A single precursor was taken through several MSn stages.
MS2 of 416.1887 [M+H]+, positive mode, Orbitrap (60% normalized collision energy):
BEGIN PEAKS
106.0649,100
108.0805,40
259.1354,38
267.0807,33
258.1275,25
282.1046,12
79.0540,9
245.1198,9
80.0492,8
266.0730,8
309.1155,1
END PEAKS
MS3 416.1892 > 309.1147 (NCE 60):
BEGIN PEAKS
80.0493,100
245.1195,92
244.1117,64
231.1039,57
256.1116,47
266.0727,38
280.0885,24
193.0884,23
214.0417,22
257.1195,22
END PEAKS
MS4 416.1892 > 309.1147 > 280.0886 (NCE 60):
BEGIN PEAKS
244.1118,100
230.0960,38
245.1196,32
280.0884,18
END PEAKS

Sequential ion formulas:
C26H27ClN3+ -(C7H9N)-> C19H18ClN2+ -(CH3N)-> C18H15ClN+
FORMULA	C26H26ClN3
NAME	Rupatadine
SMILES	Cc1cncc(CN2CCC(=C3c4ccc(Cl)cc4CCc4cccnc43)CC2)c1
